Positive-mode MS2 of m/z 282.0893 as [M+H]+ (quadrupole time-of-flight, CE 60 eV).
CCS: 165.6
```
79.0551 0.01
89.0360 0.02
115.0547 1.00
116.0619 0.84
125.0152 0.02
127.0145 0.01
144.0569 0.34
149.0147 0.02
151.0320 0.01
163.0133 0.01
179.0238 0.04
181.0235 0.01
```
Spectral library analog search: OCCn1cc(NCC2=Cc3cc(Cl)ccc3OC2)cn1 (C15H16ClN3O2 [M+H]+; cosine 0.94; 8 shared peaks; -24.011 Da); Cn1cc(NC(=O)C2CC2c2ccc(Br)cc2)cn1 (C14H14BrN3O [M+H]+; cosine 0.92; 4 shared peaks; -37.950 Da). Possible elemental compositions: C14H16ClNO3 (+0.5 ppm), C12H15N3O3S (-4.9 ppm), C8H16F4NO3P (+5.8 ppm), C12H15ClF3NO (+9.2 ppm); 32 CHNOPSFCl formulas within 10 ppm. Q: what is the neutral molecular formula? C14H16ClNO3. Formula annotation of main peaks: 179.0238 C10H8ClO+; 116.0619 C9H8+; 115.0547 C9H7+. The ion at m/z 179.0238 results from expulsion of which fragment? C4H9NO2. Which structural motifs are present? amide, alcohol, benzene ring, furan, aryl chloride. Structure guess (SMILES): CC(NC(=O)C(C)(C)O)c1cc2cc(Cl)ccc2o1.
